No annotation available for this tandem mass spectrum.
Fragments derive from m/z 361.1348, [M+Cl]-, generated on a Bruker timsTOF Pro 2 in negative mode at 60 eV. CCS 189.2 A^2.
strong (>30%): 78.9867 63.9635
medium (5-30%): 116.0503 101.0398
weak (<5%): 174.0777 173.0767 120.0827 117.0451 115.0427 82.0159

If [M+Cl]- is correct, the neutral compound is 361.1348 - 34.9694 = 326.1654 Da.
Candidates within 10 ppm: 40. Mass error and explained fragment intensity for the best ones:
C9H23FN8O2S +1.6 ppm, 92%
C16H26N2O3S -3.1 ppm, 99%
C13H27FN2O4S -6.6 ppm, 92%
Chosen: C16H26N2O3S. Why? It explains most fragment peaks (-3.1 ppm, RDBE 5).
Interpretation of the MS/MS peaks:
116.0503 C8H6N-, loss of C8H20ClNO3S
101.0398 C8H5-, loss of C8H21ClN2O3S
78.9867 CH3O2S-, loss of C15H23ClN2O
63.9635 O2S-, loss of C16H26ClN2O
Bond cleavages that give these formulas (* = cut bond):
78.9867 *S(C)(=O)=O
Everything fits CCc1cccc(NC(=O)CN(CCS(C)(=O)=O)C(C)C)c1, a C16H26N2O3S molecule.
